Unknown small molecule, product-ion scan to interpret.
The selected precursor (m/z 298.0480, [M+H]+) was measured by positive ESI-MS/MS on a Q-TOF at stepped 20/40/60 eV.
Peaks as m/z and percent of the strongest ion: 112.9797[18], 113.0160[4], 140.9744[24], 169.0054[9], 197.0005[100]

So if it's [M+H]+, the molecule itself is 298.0480 - 1.0073 = 297.0407 Da.
Accurate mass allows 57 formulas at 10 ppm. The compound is C13H12ClNO5 (+1.1 ppm, 8 rings plus double bonds).
Key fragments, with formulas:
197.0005 C9H6ClO3+, loss of C4H7NO2
169.0054 C8H6ClO2+, loss of C5H7NO3
140.9744 C6H2ClO2+, loss of C7H11NO3
113.0160 C6H6Cl+, loss of C7H7NO5
112.9797 C5H2ClO+, loss of C8H11NO4
Fragment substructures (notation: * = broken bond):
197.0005 *C(=O)c1cc(Cl)c2c(c1)OCCO2
169.0054 *c1cc(Cl)c2c(c1)OCCO2
Hit: 1-(8-chloro-2,3-dihydro-1,4-benzodioxine-6-amido)cyclopropane-1-carboxylic acid, C13H12ClNO5, O=C(NC1(C(=O)O)CC1)c1cc(Cl)c2c(c1)OCCO2
